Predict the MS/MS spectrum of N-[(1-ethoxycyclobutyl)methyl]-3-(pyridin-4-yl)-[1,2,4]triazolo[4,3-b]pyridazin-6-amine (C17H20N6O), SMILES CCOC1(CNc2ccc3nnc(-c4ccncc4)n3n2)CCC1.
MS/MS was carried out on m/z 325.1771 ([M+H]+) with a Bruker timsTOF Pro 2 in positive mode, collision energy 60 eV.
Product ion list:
79.042:291 | 91.042:689 | 105.045:527 | 143.057:115 | 168.056:68 | 169.064:1000 | 198.078:475 | 212.080:174 | 225.089:367 | 251.104:73 | 269.115:144
